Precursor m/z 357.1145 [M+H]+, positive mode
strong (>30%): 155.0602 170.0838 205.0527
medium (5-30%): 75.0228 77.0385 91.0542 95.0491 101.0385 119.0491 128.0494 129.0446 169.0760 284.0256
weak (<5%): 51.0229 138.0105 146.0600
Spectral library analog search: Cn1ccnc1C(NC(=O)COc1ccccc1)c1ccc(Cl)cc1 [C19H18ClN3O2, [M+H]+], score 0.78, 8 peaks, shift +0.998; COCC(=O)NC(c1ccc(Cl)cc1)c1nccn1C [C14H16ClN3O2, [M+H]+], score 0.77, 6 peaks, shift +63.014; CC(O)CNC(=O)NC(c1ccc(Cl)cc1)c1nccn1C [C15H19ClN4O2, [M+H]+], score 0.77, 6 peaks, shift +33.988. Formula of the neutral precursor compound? C15H21ClN4O2S. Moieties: sulfonamide, benzene ring, imidazole, aryl chloride. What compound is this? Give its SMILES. CCN(CC)S(=O)(=O)NC(c1ccc(Cl)cc1)c1nccn1C. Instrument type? Orbitrap ID-X, MSn scans merged into one pseudo-MS2. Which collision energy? NCE 15/20/40/60 merged.
